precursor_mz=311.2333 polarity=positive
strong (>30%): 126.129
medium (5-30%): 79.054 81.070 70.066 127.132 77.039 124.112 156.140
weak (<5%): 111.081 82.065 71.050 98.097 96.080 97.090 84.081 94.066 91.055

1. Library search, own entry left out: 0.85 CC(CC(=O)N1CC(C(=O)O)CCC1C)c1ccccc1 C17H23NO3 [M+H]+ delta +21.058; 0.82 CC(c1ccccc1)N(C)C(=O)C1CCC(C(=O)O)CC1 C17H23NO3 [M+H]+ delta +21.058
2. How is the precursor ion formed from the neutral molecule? [M+H]+
3. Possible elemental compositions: C17H30N2O3 (+1.2 ppm), C15H32F2N2S (+1.9 ppm), C15H27FN6 (-6.8 ppm); 12 CHNOPSFCl formulas within 10 ppm
4. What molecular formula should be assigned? C17H30N2O3
5. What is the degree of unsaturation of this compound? 4
6. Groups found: carboxylic acid; amide; tertiary amine; piperidine
7. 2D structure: CC(NC(=O)C1(C(=O)O)CCCCCC1)C1CCN(C)CC1
8. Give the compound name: 1-{[1-(1-methylpiperidin-4-yl)ethyl]carbamoyl}cycloheptane-1-carboxylic acid
9. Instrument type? Bruker timsTOF Pro 2
10. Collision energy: 60 eV
11. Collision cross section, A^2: 174.5
